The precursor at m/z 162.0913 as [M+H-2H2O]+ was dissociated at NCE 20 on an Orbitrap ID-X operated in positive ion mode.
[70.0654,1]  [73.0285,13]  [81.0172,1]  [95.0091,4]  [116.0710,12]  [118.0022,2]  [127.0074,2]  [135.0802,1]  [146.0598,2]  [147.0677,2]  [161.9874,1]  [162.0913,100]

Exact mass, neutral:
197.1052
Provide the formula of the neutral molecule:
C10H15NO3
Which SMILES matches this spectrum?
O=C(O)C1CC(=O)N(C2CCCC2)C1
